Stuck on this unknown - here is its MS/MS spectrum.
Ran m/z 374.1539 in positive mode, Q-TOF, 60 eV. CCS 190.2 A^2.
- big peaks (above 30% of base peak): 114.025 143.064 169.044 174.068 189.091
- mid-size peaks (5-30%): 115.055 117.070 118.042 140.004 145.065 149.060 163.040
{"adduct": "[M+H]+", "formula": "C19H23N3O3S", "groups": "urea, benzene ring, pyrrolidine, thiazole", "name": "2-(2,3-dihydro-1,4-benzodioxin-6-yl)-N-(4-propyl-1,3-thiazol-2-yl)pyrrolidine-1-carboxamide", "smiles": "CCCc1csc(NC(=O)N2CCCC2c2ccc3c(c2)OCCO3)n1"}
